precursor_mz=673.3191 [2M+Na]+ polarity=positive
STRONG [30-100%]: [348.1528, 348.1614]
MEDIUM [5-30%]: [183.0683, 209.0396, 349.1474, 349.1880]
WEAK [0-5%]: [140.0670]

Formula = C16H19N7O
Smiles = Cc1c(C(C)NC(=O)Nc2ccc(-n3cccn3)nc2)cnn1C
Instrument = Bruker timsTOF Pro 2
Collision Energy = 40 eV
Ccs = 249.1
